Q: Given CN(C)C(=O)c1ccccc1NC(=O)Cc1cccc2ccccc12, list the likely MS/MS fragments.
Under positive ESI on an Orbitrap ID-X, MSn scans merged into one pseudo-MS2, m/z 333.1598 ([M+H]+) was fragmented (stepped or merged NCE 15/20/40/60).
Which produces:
288.1019:672[C19H14NO2+] 270.0913:333[C19H12NO+] 269.0835:56[C19H11NO+] 241.0885:171[C18H11N+] 141.0697:999[C11H9+] 120.0441:62[C7H6NO+] 115.0541:409 46.0649:321[C2H8N+]
